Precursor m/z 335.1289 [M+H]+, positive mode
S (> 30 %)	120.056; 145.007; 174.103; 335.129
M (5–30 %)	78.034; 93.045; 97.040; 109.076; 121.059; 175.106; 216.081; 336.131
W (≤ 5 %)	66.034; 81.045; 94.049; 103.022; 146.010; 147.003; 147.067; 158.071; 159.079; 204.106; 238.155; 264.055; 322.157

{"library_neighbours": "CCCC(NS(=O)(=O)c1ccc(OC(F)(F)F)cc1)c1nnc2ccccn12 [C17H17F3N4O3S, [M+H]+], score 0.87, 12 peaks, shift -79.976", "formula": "C14H18N6O2S", "groups": "sulfonamide; pyridine; pyrazole", "smiles": "CC(C)C(NS(=O)(=O)c1cnn(C)c1)c1nnc2ccccn12", "instrument": "Bruker timsTOF Pro 2", "collision_energy": "20/40/60 eV combined", "ccs": "175.2"}
